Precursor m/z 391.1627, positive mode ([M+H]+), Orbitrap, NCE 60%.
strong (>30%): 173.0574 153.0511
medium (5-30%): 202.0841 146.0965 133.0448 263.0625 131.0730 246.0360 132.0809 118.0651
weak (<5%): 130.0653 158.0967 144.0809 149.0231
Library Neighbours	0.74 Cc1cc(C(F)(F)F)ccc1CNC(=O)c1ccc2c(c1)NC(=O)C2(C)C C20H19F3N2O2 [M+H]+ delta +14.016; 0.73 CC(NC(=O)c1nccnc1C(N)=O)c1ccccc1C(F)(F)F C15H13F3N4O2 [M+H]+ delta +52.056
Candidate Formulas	C21H21F3N2O2 (-0.2 ppm), C19H32ClO2PS (+1.3 ppm), C14H26F4N4S2 (+4.9 ppm); 60 CHNOPSFCl formulas within 5 ppm
Formula	C21H21F3N2O2
Fragments	202.0841 C10H11F3N+, 173.0574 C9H8F3+, 153.0511 C9H7F2+
Class	Organoheterocyclic compounds / Benzoxazines
Smiles	O=C1Nc2ccccc2C2(CCN(CCc3ccc(C(F)(F)F)cc3)CC2)O1
